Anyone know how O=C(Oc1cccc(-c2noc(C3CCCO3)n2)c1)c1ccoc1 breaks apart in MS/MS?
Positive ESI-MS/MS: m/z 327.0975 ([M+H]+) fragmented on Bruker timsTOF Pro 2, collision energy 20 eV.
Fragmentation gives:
large [>30%]: m/z 71.0494 [C4H7O+]
medium [5-30%]: m/z 95.0128 [C5H3O2+] / 229.0617 [C12H9N2O3+]
small [<5%]: m/z 327.0968 [C17H15N2O5+]
CCS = 179.0
